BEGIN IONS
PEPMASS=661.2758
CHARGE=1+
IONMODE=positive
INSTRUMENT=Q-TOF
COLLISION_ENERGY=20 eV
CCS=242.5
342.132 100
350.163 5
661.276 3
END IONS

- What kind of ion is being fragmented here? [2M+Na]+
- Monoisotopic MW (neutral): 319.1420
- Neutral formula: C17H21NO5
- Which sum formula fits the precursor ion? C34H42N2NaO10+
